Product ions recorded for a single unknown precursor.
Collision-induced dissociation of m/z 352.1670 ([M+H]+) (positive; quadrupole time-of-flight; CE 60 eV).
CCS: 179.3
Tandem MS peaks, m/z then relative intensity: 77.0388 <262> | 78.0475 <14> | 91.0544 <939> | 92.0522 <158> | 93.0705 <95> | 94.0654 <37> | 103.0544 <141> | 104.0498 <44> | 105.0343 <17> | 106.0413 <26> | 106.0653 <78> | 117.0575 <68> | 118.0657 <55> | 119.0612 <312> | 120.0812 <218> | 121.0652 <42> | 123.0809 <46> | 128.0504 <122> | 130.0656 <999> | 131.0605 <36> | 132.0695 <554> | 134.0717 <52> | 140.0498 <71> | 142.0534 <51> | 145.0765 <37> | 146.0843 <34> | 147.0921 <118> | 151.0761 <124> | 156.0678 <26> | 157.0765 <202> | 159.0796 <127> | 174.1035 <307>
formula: C20H21N3O3
groups: amide, methoxy, benzene ring, pyrazole
smiles: n1cc(C)c(NC(=O)Cc2c(OC)cccc2OC)n1-c1ccccc1
name: 2-(2,6-dimethoxyphenyl)-N-(4-methyl-1-phenyl-1H-pyrazol-5-yl)acetamide
